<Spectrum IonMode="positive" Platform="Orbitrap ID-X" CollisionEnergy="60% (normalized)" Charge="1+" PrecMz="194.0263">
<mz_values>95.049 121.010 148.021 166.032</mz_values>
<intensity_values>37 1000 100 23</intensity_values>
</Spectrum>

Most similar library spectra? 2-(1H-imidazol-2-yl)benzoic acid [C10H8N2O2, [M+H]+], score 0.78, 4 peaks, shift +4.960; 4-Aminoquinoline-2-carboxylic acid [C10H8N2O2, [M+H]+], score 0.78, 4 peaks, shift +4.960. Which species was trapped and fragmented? [M+H]+. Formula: C9H7NO2S. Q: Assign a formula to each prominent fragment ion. 148.021 C8H6NS+. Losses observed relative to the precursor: CH2O2 (formic acid (or H2O + CO)) to 148.021. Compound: 1,2-Benzisothiazole-3-acetic acid. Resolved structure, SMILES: c1ccc2c(CC(=O)O)nsc2c1.
